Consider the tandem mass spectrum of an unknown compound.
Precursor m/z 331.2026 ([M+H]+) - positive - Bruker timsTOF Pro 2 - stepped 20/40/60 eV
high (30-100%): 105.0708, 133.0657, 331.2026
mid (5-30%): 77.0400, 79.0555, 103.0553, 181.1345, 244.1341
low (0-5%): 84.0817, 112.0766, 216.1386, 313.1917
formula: C19H26N2O3
smiles: Cc1cc(C)cc(C(=O)N2CCCC(C(=O)NC3CC(O)C3)C2)c1
